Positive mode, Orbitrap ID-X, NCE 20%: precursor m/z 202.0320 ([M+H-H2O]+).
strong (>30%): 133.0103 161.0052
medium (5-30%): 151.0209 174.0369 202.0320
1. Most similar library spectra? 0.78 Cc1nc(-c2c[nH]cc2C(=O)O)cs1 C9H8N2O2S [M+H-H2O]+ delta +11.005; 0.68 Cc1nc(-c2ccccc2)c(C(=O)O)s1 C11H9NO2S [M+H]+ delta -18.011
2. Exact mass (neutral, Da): 219.0354
3. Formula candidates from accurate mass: C11H9NO2S (-0.5 ppm), C9H3F2N5 (-1.7 ppm), C6H10ClN5S (+3.4 ppm), C8H7F2NO4 (+4.4 ppm); 6 CHNOPSFCl formulas within 5 ppm
4. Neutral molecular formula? C11H9NO2S
5. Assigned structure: Cc1nc(C(=O)O)c(-c2ccccc2)s1
